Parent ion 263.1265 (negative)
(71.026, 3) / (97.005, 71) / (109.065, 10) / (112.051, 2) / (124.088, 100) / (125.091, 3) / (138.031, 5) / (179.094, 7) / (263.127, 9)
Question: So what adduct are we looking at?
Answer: [M-H]-
Question: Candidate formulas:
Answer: C11H16N6O2 (+1.1 ppm), C16H18F2O (+4.6 ppm), C10H21ClN4O2 (-5.8 ppm), C12H25O2PS (+9.4 ppm); 16 CHNOPSFCl formulas within 10 ppm
Question: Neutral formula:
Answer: C11H16N6O2
Question: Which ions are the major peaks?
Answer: 179.094 C8H11N4O-, 138.031 C5H4N3O2-, 124.088 C6H10N3-, 71.026 C2H3N2O-
Question: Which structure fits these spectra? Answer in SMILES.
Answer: CCc1cc(NC(=O)NCc2nc(C)no2)n(C)n1
Question: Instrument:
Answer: Bruker timsTOF Pro 2
Question: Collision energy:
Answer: 20 eV
Question: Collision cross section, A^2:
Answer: 169.0
